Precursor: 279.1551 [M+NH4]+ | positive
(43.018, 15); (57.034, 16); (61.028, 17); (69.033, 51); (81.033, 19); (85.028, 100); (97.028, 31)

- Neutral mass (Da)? 261.1212
- What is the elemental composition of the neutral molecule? C11H19NO6
- What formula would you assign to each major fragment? 97.028 C5H5O2+; 85.028 C4H5O2+; 81.033 C5H5O+; 69.033 C4H5O+; 61.028 C2H5O2+; 57.034 C3H5O+; 43.018 C2H3O+
- Any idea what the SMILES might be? C1(CO)OC(OC(C)C(C)C#N)C(O)C(O)C1O
- Instrument: Orbitrap ID-X
- Energy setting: 60% (normalized)
